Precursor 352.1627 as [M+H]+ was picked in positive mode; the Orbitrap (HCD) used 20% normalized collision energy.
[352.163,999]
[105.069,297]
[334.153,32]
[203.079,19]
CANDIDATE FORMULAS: C17H31Cl2NS (0.0 ppm), C18H20F3N3O (-1.2 ppm), C14H26ClN3O5 (-1.9 ppm), C15H29NO4S2 (+4.6 ppm); 23 CHNOPSFCl formulas within 5 ppm
FORMULA: C18H20F3N3O
FRAGMENTS: 334.153 C18H19F3N3+; 105.069 C8H9+
SMILES: O=C(Cn1nc(C(F)(F)F)c2c1CCCC2)NCCc1ccccc1
